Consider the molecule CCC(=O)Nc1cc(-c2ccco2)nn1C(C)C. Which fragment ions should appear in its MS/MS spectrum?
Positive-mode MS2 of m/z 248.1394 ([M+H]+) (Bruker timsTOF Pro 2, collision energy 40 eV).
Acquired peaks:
>30%	122.0720 [C6H8N3+] 150.0670 [C7H8N3O+] 160.0513 [C8H6N3O+] 188.0826 [C10H10N3O+]
5-30%	68.0506 95.0611 105.0453 [C6H5N2+] 133.0767 [C8H9N2+]
Collision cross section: 158.9
